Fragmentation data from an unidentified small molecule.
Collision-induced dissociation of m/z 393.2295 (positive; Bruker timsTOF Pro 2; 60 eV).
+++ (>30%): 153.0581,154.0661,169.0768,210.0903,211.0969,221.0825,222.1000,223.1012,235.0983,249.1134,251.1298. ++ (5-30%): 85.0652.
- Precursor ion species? [M+H]+
- Top-ranked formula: C23H28N4O2
- Which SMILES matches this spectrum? CC1CN(c2nnc(-c3cccc4ccccc34)n2CC2CCCO2)CC(C)O1
